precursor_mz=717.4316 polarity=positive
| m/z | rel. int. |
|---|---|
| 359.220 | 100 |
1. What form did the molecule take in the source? [2M+H]+
2. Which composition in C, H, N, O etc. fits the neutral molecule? C18H26N6O2
3. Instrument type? Bruker timsTOF Pro 2
4. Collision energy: 20 eV
5. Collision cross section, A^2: 259.4
